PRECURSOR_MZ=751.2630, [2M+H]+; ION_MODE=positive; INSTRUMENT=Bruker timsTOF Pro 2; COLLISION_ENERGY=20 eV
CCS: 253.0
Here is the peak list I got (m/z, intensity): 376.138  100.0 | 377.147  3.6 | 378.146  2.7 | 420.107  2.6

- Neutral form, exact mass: 375.1294
- Which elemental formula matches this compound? C17H20F3NO5
